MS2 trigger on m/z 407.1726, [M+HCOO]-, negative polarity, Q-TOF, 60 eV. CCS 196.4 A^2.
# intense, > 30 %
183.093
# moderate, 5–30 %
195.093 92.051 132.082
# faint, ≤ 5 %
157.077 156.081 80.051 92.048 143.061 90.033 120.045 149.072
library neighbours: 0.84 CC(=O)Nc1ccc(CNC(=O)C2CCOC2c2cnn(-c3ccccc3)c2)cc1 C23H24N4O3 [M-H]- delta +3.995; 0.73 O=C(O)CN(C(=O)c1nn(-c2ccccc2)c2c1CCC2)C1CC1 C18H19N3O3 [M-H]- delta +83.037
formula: C21H22N4O2
fragments: 195.093 C13H11N2-; 183.093 C12H11N2-; 157.077 C10H9N2-; 143.061 C9H7N2-; 92.051 C6H6N-; 80.051 C5H6N-
name: (2S,3S)-N-[(5-methylpyridin-3-yl)methyl]-2-(1-phenyl-1H-pyrazol-4-yl)oxolane-3-carboxamide
smiles: Cc1cncc(CNC(=O)C2CCOC2c2cnn(-c3ccccc3)c2)c1
